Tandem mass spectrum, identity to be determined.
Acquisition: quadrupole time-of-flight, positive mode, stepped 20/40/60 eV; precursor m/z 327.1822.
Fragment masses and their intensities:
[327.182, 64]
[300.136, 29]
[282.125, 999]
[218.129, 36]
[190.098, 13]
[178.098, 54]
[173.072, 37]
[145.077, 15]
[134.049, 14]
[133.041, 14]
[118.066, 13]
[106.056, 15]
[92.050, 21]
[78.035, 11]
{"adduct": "[M+H]+", "formula": "C18H22N4O2", "smiles": "CCNC(=O)c1ccc(N2CCC(OCc3ccncc3)C2)nc1", "name": "N-ethyl-6-{3-[(pyridin-4-yl)methoxy]pyrrolidin-1-yl}pyridine-3-carboxamide"}
